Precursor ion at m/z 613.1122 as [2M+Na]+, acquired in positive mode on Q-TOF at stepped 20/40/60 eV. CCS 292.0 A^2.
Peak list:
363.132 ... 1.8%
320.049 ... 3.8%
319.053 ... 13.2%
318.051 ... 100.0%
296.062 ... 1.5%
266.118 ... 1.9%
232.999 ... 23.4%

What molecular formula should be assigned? C14H14ClNO4. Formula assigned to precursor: C28H28Cl2N2NaO8+. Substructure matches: carboxylic acid; amide; benzene ring; furan; aryl chloride. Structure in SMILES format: Cc1c(C(=O)NC(C)(C)C(=O)O)oc2c(Cl)cccc12. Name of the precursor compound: 2-[(7-chloro-3-methyl-1-benzofuran-2-yl)formamido]-2-methylpropanoic acid.
